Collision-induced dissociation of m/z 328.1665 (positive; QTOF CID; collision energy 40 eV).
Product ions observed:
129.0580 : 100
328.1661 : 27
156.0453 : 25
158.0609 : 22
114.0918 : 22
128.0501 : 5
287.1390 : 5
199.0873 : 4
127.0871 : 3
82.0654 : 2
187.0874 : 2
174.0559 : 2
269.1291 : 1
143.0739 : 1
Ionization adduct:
[M+H]+
Write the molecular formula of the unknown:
C18H21N3O3
Translate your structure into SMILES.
CNC(=O)C1(COC)CCCN1C(=O)c1ccc2ncccc2c1
Compound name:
2-(methoxymethyl)-N-methyl-1-(quinoline-6-carbonyl)pyrrolidine-2-carboxamide
